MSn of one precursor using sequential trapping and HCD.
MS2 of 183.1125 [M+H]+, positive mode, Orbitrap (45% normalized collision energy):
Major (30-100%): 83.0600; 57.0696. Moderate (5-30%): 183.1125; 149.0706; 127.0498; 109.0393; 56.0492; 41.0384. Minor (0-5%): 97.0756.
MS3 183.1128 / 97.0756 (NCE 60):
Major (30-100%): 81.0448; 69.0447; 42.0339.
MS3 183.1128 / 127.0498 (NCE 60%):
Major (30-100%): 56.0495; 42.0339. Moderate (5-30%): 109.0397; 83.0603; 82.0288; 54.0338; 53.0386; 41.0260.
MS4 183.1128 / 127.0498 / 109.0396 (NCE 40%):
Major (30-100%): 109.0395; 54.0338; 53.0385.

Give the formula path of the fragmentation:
C9H15N2O2+, minus C4H8 gives C5H7N2O2+, minus H2O gives C5H5N2O+
FORMULA: C9H14N2O2
SMILES: Cn1cc(C(=O)O)c(C(C)(C)C)n1
NAME: 3-tert-butyl-1-methyl-1H-pyrazole-4-carboxylic acid
